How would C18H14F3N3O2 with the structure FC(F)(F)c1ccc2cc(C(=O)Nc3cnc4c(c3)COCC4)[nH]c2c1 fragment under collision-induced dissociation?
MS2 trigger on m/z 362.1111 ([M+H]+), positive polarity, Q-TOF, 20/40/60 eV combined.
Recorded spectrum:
{"data": {"121.077": 21, "147.056": 39, "151.087": 47, "177.067": [41, "C9H9N2O2+"], "212.033": [2, "C10H5F3NO+"], "362.112": [100, "C18H15F3N3O2+"]}}
Ion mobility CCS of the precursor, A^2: 190.2
